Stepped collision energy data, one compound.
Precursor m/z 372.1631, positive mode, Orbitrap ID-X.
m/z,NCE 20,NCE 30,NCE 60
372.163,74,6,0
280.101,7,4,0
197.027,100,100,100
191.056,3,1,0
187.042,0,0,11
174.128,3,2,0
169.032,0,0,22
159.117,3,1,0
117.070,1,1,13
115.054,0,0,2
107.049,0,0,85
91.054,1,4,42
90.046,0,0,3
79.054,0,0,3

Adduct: [M+H]+
Fragments: 197.027 C9H9O3S+, 169.032 C8H9O2S+, 117.070 C9H9+, 107.049 C7H7O+, 91.054 C7H7+
Formula: C21H25NO3S
Smiles: O=C(c1cc(S(C)(=O)=O)ccc1C)N1CCCCC1Cc1ccccc1
